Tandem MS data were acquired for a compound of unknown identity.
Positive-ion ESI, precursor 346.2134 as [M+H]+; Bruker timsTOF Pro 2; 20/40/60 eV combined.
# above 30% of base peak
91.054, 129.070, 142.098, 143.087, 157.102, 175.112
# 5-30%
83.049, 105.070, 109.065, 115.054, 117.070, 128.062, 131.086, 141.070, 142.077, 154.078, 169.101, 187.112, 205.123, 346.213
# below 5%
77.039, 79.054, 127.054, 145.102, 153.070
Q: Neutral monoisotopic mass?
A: 345.2052
Q: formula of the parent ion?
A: C19H28N3O3+
Q: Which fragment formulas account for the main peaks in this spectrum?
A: 175.112 C12H15O+, 157.102 C12H13+, 142.098 C6H12N3O+, 129.070 C10H9+, 91.054 C7H7+
Q: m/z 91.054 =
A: C7H7+
Q: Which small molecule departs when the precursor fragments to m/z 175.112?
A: C7H13N3O2
Q: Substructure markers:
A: 91.054 = benzyl/tropylium
Q: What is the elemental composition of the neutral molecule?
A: C19H27N3O3
Q: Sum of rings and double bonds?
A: 8
Q: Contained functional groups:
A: alcohol; secondary amine; benzene ring
Q: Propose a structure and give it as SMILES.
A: CCCc1nc(CNC(c2ccccc2)C2(CO)CCOCC2)no1
